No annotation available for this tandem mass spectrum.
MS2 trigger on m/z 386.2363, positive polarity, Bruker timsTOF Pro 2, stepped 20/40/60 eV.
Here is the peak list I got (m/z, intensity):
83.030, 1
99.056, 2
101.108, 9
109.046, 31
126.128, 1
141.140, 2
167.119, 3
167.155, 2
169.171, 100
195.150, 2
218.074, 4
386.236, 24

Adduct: [M+H]+
Neutral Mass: 385.2278
Fragments: 218.074 C11H9FN3O+, 169.171 C10H21N2+, 109.046 C7H6F+, 101.108 C5H13N2+
Diagnostic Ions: 109.046 = fluorobenzyl
Formula: C21H28FN5O
Smiles: O=C(Nc1ccnn1Cc1ccc(F)cc1)N1CCCN(C2CCCC2)CC1
